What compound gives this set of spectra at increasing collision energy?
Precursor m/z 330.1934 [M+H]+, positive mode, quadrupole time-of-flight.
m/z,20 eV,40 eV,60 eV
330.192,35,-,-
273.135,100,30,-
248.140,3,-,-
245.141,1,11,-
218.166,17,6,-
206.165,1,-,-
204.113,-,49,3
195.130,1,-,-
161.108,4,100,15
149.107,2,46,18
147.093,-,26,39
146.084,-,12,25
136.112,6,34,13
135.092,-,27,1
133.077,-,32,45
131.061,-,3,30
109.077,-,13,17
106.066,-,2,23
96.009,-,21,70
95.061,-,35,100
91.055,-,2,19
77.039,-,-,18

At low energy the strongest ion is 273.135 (C14H17N4O2+), but at high energy 95.061 (C5H7N2+) outgrows it.
{"fragments": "273.135 C14H17N4O2+, 245.141 C13H17N4O+, 218.166 C13H20N3+, 204.113 C11H14N3O+, 161.108 C10H13N2+, 149.107 C9H13N2+, 147.093 C9H11N2+, 146.084 C9H10N2+", "formula": "C17H23N5O2", "smiles": "Cn1nccc1C1C(CNC(=O)c2ccon2)CCCN1C1CC1"}
